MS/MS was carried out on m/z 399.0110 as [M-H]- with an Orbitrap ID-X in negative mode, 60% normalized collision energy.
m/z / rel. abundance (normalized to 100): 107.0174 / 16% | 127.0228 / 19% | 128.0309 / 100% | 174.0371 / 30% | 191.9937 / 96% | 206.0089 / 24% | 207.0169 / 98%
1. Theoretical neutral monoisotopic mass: 400.0185
2. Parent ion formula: C16H13F2N2O2S3-
3. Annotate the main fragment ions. 191.9937 C6H4F2NO2S-
4. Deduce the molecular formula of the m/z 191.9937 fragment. C6H4F2NO2S-
5. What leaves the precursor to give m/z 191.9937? C10H9NS2
6. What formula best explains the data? C16H14F2N2O2S3
7. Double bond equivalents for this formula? 10
8. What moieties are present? aniline nitrogen; sulfonamide; benzene ring; thiophene; thiazole; aryl fluoride
9. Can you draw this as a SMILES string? CCc1nc(-c2cc(S(=O)(=O)Nc3ccc(F)cc3F)c(C)s2)cs1
10. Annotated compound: N-(2,4-difluorophenyl)-5-(2-ethyl-1,3-thiazol-4-yl)-2-methylthiophene-3-sulfonamide
